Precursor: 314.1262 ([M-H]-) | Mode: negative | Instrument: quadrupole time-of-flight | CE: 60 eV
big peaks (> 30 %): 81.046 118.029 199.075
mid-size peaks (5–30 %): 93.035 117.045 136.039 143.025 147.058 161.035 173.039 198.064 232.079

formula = C15H17N5O3
groups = amide; benzene ring; pyrazole
smiles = Cn1nccc1C(=O)Nc1ccc(C(=O)NCCC(N)=O)cc1
